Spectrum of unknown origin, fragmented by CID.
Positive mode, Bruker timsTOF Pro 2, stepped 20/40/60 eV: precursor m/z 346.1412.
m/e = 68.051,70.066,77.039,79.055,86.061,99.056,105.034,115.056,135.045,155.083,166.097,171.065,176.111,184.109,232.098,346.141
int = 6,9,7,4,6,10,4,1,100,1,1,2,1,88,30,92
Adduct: [M+H]+
Formula: C17H19N3O5
Rdbe: 10
Groups: amide; alcohol; benzene ring; pyrrolidine; pyrazole
Smiles: c1c(CC(=O)N2CC(O)C(Oc3cnn(C)c3)C2)ccc2c1OCO2
